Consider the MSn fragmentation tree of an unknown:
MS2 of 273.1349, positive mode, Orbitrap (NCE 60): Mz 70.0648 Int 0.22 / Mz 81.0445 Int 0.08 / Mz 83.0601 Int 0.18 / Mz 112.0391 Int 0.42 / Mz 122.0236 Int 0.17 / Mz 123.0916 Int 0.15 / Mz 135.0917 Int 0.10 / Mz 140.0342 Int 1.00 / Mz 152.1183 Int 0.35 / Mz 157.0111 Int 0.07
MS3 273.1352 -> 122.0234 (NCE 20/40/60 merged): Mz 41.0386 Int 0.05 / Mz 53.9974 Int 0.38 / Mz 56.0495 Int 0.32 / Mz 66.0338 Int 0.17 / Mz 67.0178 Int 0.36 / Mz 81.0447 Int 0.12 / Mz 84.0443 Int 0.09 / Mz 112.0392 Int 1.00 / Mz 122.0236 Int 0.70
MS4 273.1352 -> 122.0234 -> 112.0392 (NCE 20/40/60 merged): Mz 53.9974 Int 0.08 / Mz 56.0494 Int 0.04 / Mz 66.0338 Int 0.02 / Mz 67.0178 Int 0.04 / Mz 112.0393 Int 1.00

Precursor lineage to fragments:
C14H17N4O2+ -(C8H13N3)-> C6H4NO2+
{"adduct": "[M+H]+", "formula": "C14H16N4O2", "smiles": "O=C(c1ccc[nH]c1=O)N1CCCC(c2ccn[nH]2)C1"}
